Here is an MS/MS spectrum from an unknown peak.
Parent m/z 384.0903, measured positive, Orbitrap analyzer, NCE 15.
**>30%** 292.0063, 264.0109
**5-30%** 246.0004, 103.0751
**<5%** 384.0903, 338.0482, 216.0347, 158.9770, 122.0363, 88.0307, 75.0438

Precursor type [M+H]+; M(neutral) = 384.0903 - 1.0073 = 383.0830 Da.
Mass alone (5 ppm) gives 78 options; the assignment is C15H24Cl2NO4P, error +2.7 ppm, RDBE 4.
Major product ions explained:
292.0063 C11H13Cl2NO2P+, loss of C4H12O2
264.0109 C10H13Cl2NOP+, loss of C5H12O3
246.0004 C10H11Cl2NP+, loss of C5H14O4
158.9770 C7H5Cl2+, loss of C8H20NO4P
103.0751 C5H11O2+, loss of C10H14Cl2NO2P
Which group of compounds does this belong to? Benzenoids > Benzene and substituted derivatives > Halobenzenes
The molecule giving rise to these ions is CCOC(OCC)P(=O)(O)CCCNCc1ccc(Cl)c(Cl)c1 (C15H24Cl2NO4P).
